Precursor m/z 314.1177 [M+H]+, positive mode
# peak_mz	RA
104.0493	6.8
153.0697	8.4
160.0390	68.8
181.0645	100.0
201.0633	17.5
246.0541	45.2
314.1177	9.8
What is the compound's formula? C21H15NO2
Annotated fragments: 160.0390 C9H6NO2+; 153.0697 C12H9+; 104.0493 C7H6N+
Proposed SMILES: Cc1ccc2nc(-c3ccc(-c4ccccc4)cc3)oc(=O)c2c1
Instrument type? Orbitrap ID-X
Collision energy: NCE 45%
